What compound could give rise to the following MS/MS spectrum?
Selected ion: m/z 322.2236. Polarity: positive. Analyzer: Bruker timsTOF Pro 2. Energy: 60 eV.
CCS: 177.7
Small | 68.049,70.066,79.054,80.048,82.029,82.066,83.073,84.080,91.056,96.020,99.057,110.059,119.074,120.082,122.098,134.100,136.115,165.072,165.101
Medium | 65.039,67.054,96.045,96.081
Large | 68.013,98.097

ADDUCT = [M+H]+
FORMULA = C16H27N5O2
SMILES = CCn1nncc1C(=O)N(C)C1CCCC1N1CCC(OC)C1
NAME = 1-ethyl-N-[(1R,2S)-2-(3-methoxypyrrolidin-1-yl)cyclopentyl]-N-methyl-1H-1,2,3-triazole-5-carboxamide
